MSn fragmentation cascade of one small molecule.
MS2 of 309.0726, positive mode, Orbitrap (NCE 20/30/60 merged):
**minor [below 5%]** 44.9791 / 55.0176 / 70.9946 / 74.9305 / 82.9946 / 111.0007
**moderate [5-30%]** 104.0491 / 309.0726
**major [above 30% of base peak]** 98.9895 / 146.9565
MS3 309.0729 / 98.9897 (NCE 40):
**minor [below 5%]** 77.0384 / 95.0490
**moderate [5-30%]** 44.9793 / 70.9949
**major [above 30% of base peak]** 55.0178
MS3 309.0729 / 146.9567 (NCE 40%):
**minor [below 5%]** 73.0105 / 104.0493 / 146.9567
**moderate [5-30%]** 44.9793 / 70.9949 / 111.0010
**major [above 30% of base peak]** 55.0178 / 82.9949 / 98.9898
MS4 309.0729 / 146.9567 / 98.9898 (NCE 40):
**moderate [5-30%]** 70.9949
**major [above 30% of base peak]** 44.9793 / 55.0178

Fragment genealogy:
C14H17N2O2S2+, minus C10H14N2 gives C4H3O2S2+, minus OS gives C4H3OS+
How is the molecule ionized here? [M+H]+
Which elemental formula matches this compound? C14H16N2O2S2
Identify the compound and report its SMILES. CCCN=C(NS(=O)(=O)c1cccs1)c1ccccc1
